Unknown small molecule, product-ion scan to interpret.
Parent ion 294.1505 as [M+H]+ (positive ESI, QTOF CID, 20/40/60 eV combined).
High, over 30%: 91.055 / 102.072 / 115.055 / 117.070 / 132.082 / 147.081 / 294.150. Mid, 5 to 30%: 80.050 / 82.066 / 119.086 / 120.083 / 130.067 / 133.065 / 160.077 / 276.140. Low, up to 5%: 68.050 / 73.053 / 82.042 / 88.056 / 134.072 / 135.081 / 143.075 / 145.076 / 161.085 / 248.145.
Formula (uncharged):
C16H20FNO3
Output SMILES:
O=C(COc1ccc2c(c1)CCC2)N1CC(F)CC1CO
Structure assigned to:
2-(2,3-dihydro-1H-inden-5-yloxy)-1-[(2S,4S)-4-fluoro-2-(hydroxymethyl)pyrrolidin-1-yl]ethan-1-one
